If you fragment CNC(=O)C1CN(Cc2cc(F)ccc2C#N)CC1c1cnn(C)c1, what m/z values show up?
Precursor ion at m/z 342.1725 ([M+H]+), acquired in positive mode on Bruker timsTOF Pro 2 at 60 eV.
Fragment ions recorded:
80.051 (Intensität 0.07)
94.066 (Intensität 0.10)
95.062 (Intensität 0.29)
107.030 (Intensität 0.20)
121.077 (Intensität 0.11)
134.041 (Intensität 1.00)
135.049 (Intensität 0.13)
148.088 (Intensität 0.08)
